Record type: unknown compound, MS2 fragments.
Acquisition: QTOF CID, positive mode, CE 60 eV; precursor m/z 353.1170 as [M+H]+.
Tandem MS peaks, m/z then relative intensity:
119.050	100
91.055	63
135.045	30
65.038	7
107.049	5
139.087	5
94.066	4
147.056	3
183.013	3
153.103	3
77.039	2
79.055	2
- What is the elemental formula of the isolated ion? C16H21N2O5S+
- Interpreted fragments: 135.045 C8H7O2+, 119.050 C8H7O+, 91.055 C7H7+
- Write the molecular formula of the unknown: C16H20N2O5S
- Note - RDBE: 8
- 2D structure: NC(=O)C12CCOCC1CN(S(=O)(=O)c1ccc3c(c1)CCO3)C2
